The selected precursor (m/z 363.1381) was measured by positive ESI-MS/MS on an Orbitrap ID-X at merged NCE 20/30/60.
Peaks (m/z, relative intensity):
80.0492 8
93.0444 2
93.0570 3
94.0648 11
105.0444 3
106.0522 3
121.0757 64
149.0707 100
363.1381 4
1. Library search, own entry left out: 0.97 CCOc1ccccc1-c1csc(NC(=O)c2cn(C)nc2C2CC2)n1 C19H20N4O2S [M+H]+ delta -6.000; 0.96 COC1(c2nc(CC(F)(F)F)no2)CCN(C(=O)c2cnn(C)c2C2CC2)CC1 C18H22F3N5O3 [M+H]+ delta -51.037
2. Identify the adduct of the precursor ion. [M+H]+
3. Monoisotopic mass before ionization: 362.1310
4. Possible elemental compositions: C14H25ClF2O6 (+0.1 ppm), C18H20ClFN4O (-0.4 ppm), C16H24F2N2OS2 (+2.8 ppm), C16H24FO6P (+3.8 ppm); 52 CHNOPSFCl formulas within 5 ppm
5. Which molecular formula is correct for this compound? C18H20ClFN4O
6. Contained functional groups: amide; aniline nitrogen; benzene ring; pyrrolidine; pyrazole; aryl fluoride; aryl chloride
7. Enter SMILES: Cn1ncc(C(=O)NC2CCN(c3ccc(Cl)c(F)c3)C2)c1C1CC1
